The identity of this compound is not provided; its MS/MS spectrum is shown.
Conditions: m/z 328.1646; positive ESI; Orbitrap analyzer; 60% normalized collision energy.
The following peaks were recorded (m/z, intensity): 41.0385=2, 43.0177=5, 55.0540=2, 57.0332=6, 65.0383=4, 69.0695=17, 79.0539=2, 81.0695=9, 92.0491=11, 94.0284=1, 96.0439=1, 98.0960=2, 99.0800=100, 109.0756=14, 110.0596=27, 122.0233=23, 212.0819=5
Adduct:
[M+H]+
Which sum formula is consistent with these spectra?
C18H21N3O3
Structural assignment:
Cc1cccc(NC(=O)c2ccc(OCC3CCOCC3)nc2)n1
